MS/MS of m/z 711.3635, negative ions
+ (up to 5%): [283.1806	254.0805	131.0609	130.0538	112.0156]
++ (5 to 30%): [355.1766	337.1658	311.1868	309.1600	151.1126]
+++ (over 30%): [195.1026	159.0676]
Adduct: [2M-H]-
Formula: C19H24N4O3
Fragments: 355.1766 C19H23N4O3-, 195.1026 C11H15O3-, 159.0676 C8H7N4-, 151.1126 C10H15O-
Groups: carboxylic acid; amide; benzene ring
Smiles: CC(CC(=O)O)(C(=O)Nc1cccc(-n2ccnn2)c1)C1CCCCC1
Instrument: Bruker timsTOF Pro 2
Collision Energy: 60 eV
Ccs: 261.8
